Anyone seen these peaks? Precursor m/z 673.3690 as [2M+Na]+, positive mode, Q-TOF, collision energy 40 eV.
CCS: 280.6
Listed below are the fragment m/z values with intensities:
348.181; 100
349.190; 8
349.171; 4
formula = C18H23N5O
smiles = Cc1nc2ncnn2c(NCc2ccccc2COC(C)C)c1C
